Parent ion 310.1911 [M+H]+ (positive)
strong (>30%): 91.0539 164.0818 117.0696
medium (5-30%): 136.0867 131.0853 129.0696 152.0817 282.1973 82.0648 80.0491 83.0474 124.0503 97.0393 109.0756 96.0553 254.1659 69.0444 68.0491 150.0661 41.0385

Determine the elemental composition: C19H23N3O. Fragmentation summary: 282.1973 C18H24N3+, 164.0818 C8H10N3O+, 152.0817 C7H10N3O+, 136.0867 C7H10N3+, 131.0853 C10H11+, 129.0696 C10H9+, 117.0696 C9H9+, 91.0539 C7H7+. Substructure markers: 91.0539 = benzyl/tropylium. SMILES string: O=c1c(N2CCC(Cc3ccccc3)CC2)nccn1C1CC1. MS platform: Orbitrap ID-X. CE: 60% (normalized).
